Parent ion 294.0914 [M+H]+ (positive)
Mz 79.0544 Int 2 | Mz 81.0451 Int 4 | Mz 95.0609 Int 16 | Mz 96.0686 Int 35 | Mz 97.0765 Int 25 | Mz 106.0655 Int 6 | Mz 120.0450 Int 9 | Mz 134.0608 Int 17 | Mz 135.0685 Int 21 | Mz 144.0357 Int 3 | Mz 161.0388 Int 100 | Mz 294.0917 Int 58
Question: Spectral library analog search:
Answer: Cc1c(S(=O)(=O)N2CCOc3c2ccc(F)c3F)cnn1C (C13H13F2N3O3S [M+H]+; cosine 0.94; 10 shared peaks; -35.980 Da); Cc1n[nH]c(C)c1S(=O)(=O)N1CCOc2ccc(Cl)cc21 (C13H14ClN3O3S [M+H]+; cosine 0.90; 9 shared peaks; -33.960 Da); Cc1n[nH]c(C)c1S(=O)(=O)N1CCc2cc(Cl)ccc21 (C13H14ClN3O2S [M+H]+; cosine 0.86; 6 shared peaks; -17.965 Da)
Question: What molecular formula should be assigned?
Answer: C13H15N3O3S
Question: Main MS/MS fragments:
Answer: 135.0685 C8H9NO+, 97.0765 C5H9N2+, 96.0686 C5H8N2+
Question: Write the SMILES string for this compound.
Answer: Cc1nn(C)cc1S(=O)(=O)N1CCOc2ccccc21
Question: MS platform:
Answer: Bruker timsTOF Pro 2
Question: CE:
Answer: 20/40/60 eV combined
Question: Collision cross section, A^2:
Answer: 162.4
